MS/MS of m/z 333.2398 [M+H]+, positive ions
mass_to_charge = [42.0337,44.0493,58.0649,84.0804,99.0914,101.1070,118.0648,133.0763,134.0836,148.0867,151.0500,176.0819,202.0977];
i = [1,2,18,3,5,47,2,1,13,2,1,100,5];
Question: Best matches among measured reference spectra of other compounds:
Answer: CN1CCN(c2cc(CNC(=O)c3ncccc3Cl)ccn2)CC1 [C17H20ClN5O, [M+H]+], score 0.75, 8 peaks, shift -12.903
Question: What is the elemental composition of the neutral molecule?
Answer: C17H28N6O
Question: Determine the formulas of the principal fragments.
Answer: 176.0819 C9H10N3O+; 101.1070 C5H13N2+; 58.0649 C3H8N+
Question: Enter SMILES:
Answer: CN1CCN(C(=O)NCc2ccnc(N3CCN(C)CC3)c2)CC1
Question: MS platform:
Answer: Orbitrap ID-X
Question: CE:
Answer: 60% (normalized)
